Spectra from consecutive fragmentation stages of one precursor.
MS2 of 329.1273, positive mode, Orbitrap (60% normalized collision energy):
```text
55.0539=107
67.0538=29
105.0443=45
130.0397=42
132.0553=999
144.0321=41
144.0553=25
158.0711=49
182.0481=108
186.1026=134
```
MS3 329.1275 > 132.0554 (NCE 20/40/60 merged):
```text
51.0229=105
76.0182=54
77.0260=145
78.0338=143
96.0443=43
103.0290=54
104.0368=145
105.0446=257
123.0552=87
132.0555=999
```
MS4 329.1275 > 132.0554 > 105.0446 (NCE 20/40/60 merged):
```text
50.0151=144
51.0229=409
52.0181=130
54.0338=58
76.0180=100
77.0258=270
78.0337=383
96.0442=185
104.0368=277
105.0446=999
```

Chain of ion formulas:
C16H18ClN6+ -(C9H12ClN3)-> C7H6N3+ -(CHN)-> C6H5N2+
- which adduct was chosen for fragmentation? [M+H]+
- Elemental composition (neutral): C16H17ClN6
- Give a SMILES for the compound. CN(c1ncc(Cl)cn1)C1CCN(c2ccnc(C#N)c2)CC1
